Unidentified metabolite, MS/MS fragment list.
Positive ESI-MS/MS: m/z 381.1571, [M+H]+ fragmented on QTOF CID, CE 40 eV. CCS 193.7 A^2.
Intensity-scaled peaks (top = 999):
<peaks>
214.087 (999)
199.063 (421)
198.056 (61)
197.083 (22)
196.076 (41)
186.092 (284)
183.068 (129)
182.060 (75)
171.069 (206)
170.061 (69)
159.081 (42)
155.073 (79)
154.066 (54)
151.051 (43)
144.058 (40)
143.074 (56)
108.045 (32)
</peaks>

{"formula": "C20H20N4O4", "smiles": "COc1cccc(Oc2ncccc2CNC(=O)c2c(C)c(C)n[nH]c2=O)c1", "name": "N-{[2-(3-methoxyphenoxy)pyridin-3-yl]methyl}-5,6-dimethyl-3-oxo-2,3-dihydropyridazine-4-carboxamide"}
